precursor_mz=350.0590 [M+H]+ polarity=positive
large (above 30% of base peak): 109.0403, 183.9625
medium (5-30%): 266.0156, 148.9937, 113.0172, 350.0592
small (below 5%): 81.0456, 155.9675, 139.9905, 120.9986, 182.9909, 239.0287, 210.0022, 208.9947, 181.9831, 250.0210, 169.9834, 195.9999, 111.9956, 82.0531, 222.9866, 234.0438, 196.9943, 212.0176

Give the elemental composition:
C13H12ClN7OS
Identify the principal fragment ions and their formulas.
266.0156 C11H9ClN3OS+; 183.9625 C7H3ClNOS+; 109.0403 C5H5N2O+
Tentative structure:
Cn1nccc1C(=O)Nc1cc(Cl)ccc1Sc1nnnn1C
Which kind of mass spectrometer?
Bruker timsTOF Pro 2
Collision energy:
20/40/60 eV combined
CCS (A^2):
179.1
